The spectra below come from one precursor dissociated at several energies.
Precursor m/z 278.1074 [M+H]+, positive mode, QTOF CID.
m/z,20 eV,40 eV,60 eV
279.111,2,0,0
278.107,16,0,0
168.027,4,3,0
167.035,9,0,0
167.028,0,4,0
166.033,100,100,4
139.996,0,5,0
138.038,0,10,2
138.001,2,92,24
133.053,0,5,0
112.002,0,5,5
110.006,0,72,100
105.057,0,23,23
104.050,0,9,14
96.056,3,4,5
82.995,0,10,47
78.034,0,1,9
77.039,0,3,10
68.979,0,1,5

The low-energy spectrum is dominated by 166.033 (C8H8NOS+), the high-energy spectrum by 110.006 (C5H4NS+).
Top-ranked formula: C12H15N5OS. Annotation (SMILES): O=C(NCCc1nnc[nH]1)c1ccc(SCC)nc1.
